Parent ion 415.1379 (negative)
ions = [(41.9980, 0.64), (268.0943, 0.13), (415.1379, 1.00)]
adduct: [M-H]-
neutral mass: 416.1460
formula: C21H19F3N4O2
smiles: O=C(NC1(c2nc(-c3ccncc3)no2)CCCCC1)c1ccc(C(F)(F)F)cc1
instrument: Orbitrap ID-X
collision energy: 20% (normalized)
